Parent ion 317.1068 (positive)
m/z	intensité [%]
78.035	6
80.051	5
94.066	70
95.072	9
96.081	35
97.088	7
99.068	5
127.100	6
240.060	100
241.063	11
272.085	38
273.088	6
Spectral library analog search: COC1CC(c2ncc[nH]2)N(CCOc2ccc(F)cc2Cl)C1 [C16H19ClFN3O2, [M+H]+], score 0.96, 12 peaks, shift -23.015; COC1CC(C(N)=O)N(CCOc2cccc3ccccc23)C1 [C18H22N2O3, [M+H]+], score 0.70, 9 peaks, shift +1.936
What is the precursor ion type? [M+H]+
Candidate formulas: C14H18ClFN2O3 (+1.7 ppm), C12H23ClFO4P (-3.6 ppm), C14H21ClN2O2S (-5.4 ppm), C17H14F2N2O2 (-8.9 ppm); 59 CHNOPSFCl formulas within 10 ppm
Which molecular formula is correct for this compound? C14H18ClFN2O3
Assign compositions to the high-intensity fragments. 272.085 C13H16ClFNO2+, 240.060 C12H12ClFNO+, 127.100 C7H13NO+, 99.068 C5H9NO+, 96.081 C6H10N+
Substructures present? amide, methoxy, tertiary amine, benzene ring, pyrrolidine, aryl fluoride, aryl chloride
Structural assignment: COC1CC(C(N)=O)N(CCOc2ccc(F)cc2Cl)C1
Instrument: Bruker timsTOF Pro 2
CE: 40 eV
Collision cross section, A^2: 168.1
